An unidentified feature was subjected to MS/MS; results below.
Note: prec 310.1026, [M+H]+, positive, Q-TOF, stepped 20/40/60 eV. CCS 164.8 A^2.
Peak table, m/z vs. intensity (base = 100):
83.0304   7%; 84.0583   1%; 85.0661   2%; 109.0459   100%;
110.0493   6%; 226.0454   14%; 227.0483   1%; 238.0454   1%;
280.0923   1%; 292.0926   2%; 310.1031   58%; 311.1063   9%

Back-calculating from [M+H]+, 310.1026 - 1.0073 yields a neutral mass of 309.0953 Da.
Mass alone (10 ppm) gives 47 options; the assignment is C14H16FN3O2S, error +1.9 ppm, RDBE 8.
Assign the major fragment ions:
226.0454 C9H9FN3OS+, loss of C5H8O
109.0459 C7H6F+, loss of C7H11N3O2S; fluorobenzyl
Which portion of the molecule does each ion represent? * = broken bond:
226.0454 *n1c(SCc2ccccc2F)n[nH]c1=O
109.0459 *Cc1ccccc1F
Final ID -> O=c1[nH]nc(SCc2ccccc2F)n1CC1CCCO1 | C14H16FN3O2S
The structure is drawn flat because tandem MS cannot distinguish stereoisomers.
